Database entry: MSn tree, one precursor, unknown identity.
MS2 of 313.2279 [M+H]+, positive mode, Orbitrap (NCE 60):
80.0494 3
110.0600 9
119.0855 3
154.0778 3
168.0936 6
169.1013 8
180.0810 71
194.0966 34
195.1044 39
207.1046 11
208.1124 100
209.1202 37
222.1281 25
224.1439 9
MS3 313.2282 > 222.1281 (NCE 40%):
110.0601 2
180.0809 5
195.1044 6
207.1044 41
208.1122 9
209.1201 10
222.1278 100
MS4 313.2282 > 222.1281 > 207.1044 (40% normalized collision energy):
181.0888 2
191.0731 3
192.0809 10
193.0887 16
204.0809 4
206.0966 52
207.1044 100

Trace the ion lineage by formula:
C20H29N2O+ -(C4H13NO)-> C16H16N+ -(CH3)-> C15H13N+
- Suggest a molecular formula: C20H28N2O
- What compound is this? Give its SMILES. CCc1cccc(CC)c1C(OCCN(C)C)c1ccncc1
